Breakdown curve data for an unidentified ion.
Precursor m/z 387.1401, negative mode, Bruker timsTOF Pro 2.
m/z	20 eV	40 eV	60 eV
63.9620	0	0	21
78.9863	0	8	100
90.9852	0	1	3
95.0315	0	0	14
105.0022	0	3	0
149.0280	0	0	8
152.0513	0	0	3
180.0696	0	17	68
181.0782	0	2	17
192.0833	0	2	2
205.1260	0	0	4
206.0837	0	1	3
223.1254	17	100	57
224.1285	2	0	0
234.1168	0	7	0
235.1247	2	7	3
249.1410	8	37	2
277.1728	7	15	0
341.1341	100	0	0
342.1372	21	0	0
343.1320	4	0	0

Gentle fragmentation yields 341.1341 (C16H22FN2O3S-) as the main ion, while stronger fragmentation makes 78.9863 (CH3O2S-) the main ion.
Adduct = [M+HCOO]-
Fragments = 341.1341 C16H22FN2O3S-, 277.1728 C16H22FN2O-, 249.1410 C14H18FN2O-, 223.1254 C12H16FN2O-, 181.0782 C9H10FN2O-, 95.0315 C6H4F-, 78.9863 CH3O2S-, 63.9620 O2S-
Formula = C16H23FN2O3S
Smiles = CC(C)C(NC(=O)CN1CCS(=O)(=O)CC1)c1ccc(F)cc1
